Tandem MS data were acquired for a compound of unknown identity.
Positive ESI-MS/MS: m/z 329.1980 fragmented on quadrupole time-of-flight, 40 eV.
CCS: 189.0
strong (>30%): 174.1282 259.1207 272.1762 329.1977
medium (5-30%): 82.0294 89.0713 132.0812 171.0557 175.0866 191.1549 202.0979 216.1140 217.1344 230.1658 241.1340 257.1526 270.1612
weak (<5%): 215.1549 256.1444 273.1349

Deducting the [M+H]+ adduct from the precursor gives 329.1980 - 1.0073 = 328.1907 Da.
My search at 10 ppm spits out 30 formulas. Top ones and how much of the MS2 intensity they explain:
C10H26ClFN8O +1.6 ppm, 81%
C9H26FN8O2P +2.1 ppm, 93%
C18H24N4O2 +2.4 ppm, 100%
Fragment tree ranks C18H24N4O2 first (+2.4 ppm, RDBE 9).
Peak-by-peak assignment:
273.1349 C14H17N4O2+, loss of C4H8
259.1207 C13H15N4O2+, loss of C5H10
202.0979 C11H12N3O+, loss of C7H13NO
191.1549 C12H19N2+, loss of C6H6N2O2
174.1282 C12H16N+, loss of C6H9N3O2
132.0812 C9H10N+, loss of C9H15N3O2
Putative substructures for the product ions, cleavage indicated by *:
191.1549 *Nc1cccc(N2CCC(C)CC2)c1
174.1282 *c1cccc(N2CCC(C)CC2)c1
The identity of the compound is CC1CCN(c2cccc(Nc3cc(=O)n(C)c(=O)n3C)c2)CC1, formula C18H24N4O2.
